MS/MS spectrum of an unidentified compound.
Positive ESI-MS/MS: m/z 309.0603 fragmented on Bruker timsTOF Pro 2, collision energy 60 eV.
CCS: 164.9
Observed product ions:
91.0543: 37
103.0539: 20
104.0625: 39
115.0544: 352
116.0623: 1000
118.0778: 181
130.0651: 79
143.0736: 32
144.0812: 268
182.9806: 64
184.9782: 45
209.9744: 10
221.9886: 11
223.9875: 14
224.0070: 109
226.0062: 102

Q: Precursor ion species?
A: [M+H]+
Q: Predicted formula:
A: C14H17BrN2O
Q: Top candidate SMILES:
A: O=C(CN1CCc2c(Br)cccc2C1)NC1CC1
